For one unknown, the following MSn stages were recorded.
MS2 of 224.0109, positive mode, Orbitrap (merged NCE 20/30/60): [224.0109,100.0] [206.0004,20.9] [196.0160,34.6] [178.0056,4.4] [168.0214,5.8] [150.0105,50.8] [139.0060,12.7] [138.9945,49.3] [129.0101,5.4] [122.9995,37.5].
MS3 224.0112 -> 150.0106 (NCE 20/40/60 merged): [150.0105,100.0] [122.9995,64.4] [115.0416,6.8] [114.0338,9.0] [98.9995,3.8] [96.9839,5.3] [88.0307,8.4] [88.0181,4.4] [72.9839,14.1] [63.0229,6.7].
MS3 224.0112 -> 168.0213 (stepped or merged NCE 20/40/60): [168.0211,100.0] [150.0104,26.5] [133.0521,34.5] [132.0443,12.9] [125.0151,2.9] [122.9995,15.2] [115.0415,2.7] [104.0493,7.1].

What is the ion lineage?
C10H7ClNO3+ -(C2H2O3)-> C8H5ClN+
C10H7ClNO3+ -(C2O2)-> C8H7ClNO+
Question: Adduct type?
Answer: [M+H]+
Question: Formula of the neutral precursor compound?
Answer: C10H6ClNO3
Question: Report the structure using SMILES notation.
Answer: O=C(O)c1ncoc1-c1ccccc1Cl
